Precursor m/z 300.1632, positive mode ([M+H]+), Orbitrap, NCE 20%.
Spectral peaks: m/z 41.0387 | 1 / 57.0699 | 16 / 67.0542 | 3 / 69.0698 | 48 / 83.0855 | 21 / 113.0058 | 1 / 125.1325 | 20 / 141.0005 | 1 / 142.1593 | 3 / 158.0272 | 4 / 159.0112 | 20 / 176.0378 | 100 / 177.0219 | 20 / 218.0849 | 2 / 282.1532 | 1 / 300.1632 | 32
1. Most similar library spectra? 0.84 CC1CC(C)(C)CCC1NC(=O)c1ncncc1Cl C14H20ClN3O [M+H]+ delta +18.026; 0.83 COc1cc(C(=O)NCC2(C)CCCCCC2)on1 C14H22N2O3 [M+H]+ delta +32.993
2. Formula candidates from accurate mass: C13H19F2N5O (+0.5 ppm), C15H25NO3S (+1.4 ppm), C15H23ClFN3 (-1.8 ppm), C12H26FNO4S (-2.5 ppm), C10H20F3N5O2 (-3.3 ppm); 11 CHNOPSFCl formulas within 5 ppm
3. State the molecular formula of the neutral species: C15H25NO3S
4. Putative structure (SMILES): CCC(NC(=O)CC1C=CS(=O)(=O)C1)C1CCCCC1
